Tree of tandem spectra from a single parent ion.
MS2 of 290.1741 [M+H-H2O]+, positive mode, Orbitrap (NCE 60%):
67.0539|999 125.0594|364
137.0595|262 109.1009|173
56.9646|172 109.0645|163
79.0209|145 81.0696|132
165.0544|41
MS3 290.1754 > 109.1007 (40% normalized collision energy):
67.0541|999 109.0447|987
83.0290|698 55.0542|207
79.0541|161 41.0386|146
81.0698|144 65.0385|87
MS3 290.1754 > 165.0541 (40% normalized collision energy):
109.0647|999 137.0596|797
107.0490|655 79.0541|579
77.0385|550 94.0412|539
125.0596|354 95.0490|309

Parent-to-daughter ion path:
C17H24NO3+ -(C9H11NO3)-> C8H13+
C17H24NO3+ -(C8H15N)-> C9H9O3+
Formula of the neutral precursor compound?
C17H25NO4
Predicted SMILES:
COc1cccc(OCC(=O)NCC(O)C2CCCCC2)c1
